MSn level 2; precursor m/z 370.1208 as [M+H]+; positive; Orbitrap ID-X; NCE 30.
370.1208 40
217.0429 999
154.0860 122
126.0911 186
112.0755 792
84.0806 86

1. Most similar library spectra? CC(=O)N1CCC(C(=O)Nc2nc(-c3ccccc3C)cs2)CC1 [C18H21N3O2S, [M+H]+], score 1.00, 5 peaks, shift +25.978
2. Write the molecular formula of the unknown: C19H19N3O3S
3. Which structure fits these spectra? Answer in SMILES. CC(=O)N1CCC(C(=O)Nc2nc(-c3cc4ccccc4o3)cs2)CC1
